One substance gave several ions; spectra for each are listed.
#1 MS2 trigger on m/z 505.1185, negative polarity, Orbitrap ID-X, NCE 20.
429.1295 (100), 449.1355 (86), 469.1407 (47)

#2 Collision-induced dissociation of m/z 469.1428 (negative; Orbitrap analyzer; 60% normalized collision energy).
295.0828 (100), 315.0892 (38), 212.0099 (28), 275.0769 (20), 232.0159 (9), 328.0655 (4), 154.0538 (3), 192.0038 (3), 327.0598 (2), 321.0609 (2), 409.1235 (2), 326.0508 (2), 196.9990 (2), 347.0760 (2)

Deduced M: 470.1491 from 505.1185 as [M+Cl]-; 470.1501 from 469.1428 as [M-H]-.
Neutral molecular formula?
C23H21F3N6S
Which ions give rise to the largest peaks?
from the [M-H]- precursor, 315.0892 C13H14F3N4S-; 295.0828 C13H13F2N4S-; 275.0769 C13H12FN4S-; 232.0159 C8H5F3N3S-; 212.0099 C8H4F2N3S-
Identify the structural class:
Thienopyrimidines
Any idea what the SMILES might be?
N#Cc1cc2cc(CN3CCC(Nc4ncnc5sc(CC(F)(F)F)cc45)CC3)ccc2[nH]1
